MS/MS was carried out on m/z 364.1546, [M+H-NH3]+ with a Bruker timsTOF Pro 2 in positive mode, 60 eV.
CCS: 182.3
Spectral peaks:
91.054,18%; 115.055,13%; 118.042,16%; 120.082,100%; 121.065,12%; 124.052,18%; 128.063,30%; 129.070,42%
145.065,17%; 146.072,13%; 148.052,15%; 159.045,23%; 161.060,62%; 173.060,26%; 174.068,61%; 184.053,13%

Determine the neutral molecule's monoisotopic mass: 380.1736
Neutral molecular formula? C22H24N2O4
Top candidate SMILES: COc1ccc2c(c1)C1(CCO2)CC1C(=O)NC(C)(C(N)=O)c1ccccc1
